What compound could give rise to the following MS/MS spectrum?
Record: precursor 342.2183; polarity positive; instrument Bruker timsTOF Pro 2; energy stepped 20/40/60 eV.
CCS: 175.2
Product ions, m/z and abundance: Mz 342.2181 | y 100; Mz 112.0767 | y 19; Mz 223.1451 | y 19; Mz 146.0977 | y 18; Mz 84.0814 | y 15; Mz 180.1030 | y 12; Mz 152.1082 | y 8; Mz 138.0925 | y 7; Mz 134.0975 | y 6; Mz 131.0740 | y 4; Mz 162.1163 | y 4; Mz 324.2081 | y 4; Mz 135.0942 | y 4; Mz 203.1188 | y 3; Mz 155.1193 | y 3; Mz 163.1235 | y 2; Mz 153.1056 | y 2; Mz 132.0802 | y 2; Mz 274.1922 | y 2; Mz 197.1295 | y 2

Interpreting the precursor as [M+H]+ gives M = 342.2183 - 1.0073, i.e. 341.2110 Da.
Filtering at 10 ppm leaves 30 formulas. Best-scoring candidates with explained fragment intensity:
C17H28FN3O3 -1.3 ppm, 90%
C20H27N3O2 +2.0 ppm, 92%
C13H24FN9O +6.6 ppm, 88%
C17H31N3O2S -7.8 ppm, 87%
The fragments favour C20H27N3O2 (+2.0 ppm; RDBE 9).
Breaking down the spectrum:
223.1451 C12H19N2O2+, loss of C8H9N
180.1030 C10H14NO2+, loss of C10H14N2
146.0977 C10H12N+, loss of C10H16N2O2
112.0767 C6H10NO+, loss of C14H18N2O
84.0814 C5H10N+, loss of C15H18N2O2; tetrahydropyridinium (piperidine type)
Parts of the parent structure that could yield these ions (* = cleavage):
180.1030 *C(=O)C1CCCN(C(=O)C2CC2)C1
146.0977 *CCN(C)c1ccccc1C*
84.0814 *C1CCCN(*)C1
Correct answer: CN1CCN(C(=O)C2CCCN(C(=O)C3CC3)C2)Cc2ccccc21 with formula C20H27N3O2
